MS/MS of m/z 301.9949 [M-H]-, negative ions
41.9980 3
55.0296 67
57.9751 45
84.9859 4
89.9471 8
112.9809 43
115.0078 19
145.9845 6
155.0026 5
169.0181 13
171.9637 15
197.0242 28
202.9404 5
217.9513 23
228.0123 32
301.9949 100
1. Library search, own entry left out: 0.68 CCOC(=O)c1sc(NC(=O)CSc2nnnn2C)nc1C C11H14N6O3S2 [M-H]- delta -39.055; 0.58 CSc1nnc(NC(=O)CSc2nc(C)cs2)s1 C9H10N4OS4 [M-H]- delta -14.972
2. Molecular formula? C7H9N7OS3
3. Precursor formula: C7H8N7OS3-
4. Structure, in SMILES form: CSc1nnc(NC(=O)CSc2nnnn2C)s1
5. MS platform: Orbitrap ID-X
6. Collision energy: NCE 20%
